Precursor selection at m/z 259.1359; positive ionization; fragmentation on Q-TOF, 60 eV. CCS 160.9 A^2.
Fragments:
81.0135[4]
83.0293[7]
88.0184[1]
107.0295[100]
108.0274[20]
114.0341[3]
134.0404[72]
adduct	[M+H]+
formula	C14H15FN4
rdbe	9
smiles	c1ccn(CC(C)NCc2ccc(C#N)cc2F)n1
